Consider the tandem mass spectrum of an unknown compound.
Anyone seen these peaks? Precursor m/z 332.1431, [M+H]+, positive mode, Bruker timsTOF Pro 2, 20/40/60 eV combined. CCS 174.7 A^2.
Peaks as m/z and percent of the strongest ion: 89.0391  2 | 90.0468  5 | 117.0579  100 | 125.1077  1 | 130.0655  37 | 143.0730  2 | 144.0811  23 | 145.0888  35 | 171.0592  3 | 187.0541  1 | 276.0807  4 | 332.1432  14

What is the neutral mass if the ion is [M+H]+? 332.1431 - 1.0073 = 331.1358 Da.
My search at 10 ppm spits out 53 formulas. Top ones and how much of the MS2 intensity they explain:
C15H15F2N7 +0.4 ppm, 99%
C8H23FN7O2PS +0.8 ppm, 99%
C25H17N -0.8 ppm, 98%
C17H21N3O2S +1.1 ppm, 100%
C12H22ClN7S +3.7 ppm, 100%
C12H22ClN7S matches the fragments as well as C17H21N3O2S; still, the formula is C17H21N3O2S (+1.1 ppm, RDBE 9).
MS2 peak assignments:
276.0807 C13H14N3O2S+, loss of C4H8
145.0888 C10H11N+, loss of C7H11N2O2S
144.0811 C10H10N+, loss of C7H12N2O2S
130.0655 C9H8N+, loss of C8H14N2O2S
117.0579 C8H7N+, loss of C9H15N2O2S
90.0468 C7H6+, loss of C10H16N3O2S
Cleavage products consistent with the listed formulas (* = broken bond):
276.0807 *n1cnc(S(=O)(=O)N2CC3(CC3)c3ccccc32)c1
145.0888 *N1CC2(CC2)c2ccccc21
144.0811 *N1CC2(CC2)c2ccccc21
Structure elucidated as C(C)(CC)n1cnc(S(=O)(=O)N2CC3(CC3)c3ccccc32)c1; its formula is C17H21N3O2S.
